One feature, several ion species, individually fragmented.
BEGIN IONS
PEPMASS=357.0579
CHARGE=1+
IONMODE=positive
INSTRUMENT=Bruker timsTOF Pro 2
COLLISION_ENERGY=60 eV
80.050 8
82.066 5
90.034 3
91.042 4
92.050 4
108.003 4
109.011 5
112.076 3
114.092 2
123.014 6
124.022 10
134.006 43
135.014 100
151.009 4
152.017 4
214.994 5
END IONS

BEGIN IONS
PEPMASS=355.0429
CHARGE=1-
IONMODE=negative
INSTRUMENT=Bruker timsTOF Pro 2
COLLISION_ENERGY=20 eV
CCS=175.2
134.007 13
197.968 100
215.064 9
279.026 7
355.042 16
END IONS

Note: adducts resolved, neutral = 356.0506 from 357.0579 as [M+H]+, 356.0502 from 355.0429 as [M-H]-.
Predicted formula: C14H16N2O5S2. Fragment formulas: from the [M+H]+ precursor, 214.994 C7H7N2O2S2+; 135.014 C7H5NS+; 134.006 C7H4NS+; 82.066 C5H8N+; 80.050 C5H6N+. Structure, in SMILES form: COCC1(C(=O)O)CCCN1S(=O)(=O)c1cnc2ccsc2c1.
